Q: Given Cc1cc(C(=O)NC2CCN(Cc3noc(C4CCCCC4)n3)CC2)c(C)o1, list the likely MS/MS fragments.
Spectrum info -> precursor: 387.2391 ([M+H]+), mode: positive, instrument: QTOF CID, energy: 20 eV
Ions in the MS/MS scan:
123.0444	14
192.1022	24
235.1445	77
248.1763	5
387.2401	100
